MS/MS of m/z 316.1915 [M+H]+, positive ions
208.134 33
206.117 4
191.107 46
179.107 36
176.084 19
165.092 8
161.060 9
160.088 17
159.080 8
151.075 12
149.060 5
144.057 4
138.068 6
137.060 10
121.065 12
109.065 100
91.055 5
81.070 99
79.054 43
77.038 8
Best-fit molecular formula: C19H25NO3
MS2 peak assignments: 208.134 C12H18NO2+, 191.107 C12H15O2+, 179.107 C11H15O2+, 176.084 C11H12O2+, 160.088 C11H12O+, 109.065 C7H9O+, 81.070 C6H9+, 79.054 C6H7+
Deduced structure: COc1cc(OC)cc(C2CCN(C(=O)C3C4CCCC43)C2)c1
Instrument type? Bruker timsTOF Pro 2
Collision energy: 40 eV
Collision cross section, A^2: 183.5
